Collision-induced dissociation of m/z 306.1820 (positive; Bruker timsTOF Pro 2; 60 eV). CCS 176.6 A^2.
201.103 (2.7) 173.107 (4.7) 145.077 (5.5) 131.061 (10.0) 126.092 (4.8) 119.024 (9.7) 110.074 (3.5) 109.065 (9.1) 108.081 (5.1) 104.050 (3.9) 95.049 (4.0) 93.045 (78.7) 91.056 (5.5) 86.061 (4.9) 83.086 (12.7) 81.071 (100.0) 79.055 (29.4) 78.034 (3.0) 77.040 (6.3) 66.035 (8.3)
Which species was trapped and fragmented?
[M+H]+
Which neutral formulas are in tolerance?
C16H23N3O3 (+2.6 ppm), C14H28NO4P (-2.9 ppm), C15H28ClNO3 (-3.4 ppm), C10H24N7O2P (+5.9 ppm); 15 CHNOPSFCl formulas within 10 ppm
Assigned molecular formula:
C16H23N3O3
Major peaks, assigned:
131.061 C8H7N2+; 93.045 C5H5N2+; 83.086 C6H11+; 81.071 C6H9+; 79.055 C6H7+
Name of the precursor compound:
6-({3-[(propan-2-yl)carbamoyl]cyclohexyl}amino)pyridine-2-carboxylic acid
Top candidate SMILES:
O=C(NC(C)C)C1CCCC(Nc2cccc(C(=O)O)n2)C1
